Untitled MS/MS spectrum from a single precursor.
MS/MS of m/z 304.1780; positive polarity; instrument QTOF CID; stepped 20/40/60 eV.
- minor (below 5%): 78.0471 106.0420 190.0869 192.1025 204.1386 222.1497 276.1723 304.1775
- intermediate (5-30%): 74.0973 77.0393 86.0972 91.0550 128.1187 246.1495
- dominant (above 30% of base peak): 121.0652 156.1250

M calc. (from [M+H]+): 304.1780 - 1.0073 = 303.1707 Da
formula_candidates=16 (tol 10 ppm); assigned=C15H21N5O2; error=+4.0 ppm; rdbe=8
Explaining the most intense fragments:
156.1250 C6H14N5+, loss of C9H8O2
121.0652 C8H9O+, loss of C7H13N5O; methoxybenzyl
91.0550 C7H7+, loss of C8H15N5O2; benzyl/tropylium
86.0972 C5H12N+, loss of C10H10N4O2
77.0393 C6H5+, loss of C9H17N5O2; phenyl
The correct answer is 2-(4-methoxyphenyl)-N-(2-methylpropyl)-N-[(1H-1,2,3,4-tetrazol-5-yl)methyl]acetamide, C15H21N5O2, SMILES COc1ccc(CC(=O)N(Cc2nnn[nH]2)CC(C)C)cc1.
